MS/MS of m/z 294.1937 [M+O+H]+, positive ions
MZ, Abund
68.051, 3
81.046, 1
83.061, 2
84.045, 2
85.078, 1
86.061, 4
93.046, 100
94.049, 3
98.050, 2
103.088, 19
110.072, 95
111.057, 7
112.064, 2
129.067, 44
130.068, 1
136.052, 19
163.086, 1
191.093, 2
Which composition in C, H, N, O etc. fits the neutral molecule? C14H23N5O. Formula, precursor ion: C14H24N5O2+. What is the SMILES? CC(C)(C)N1CCC(NC(=O)NCc2cnccn2)C1. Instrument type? Bruker timsTOF Pro 2. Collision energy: 40 eV. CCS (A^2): 171.9.
